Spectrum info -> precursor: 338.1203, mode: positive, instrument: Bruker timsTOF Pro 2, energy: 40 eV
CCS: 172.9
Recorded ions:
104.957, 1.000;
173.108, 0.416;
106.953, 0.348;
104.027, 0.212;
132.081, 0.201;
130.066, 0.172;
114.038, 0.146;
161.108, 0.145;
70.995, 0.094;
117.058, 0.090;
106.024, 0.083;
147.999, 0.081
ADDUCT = [M+H]+
NEUTRAL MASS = 337.1128
PRECURSOR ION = C15H21ClN5S+
FRAGMENTS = 173.108 C11H13N2+, 161.108 C10H13N2+, 132.081 C9H10N+, 130.066 C9H8N+, 117.058 C8H7N+
FORMULA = C15H20ClN5S
RDBE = 8
GROUPS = tertiary amine; pyridine; pyrrolidine; aryl chloride
SMILES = CN(Cc1nnsc1Cl)CC1CCN(C)C1c1cccnc1
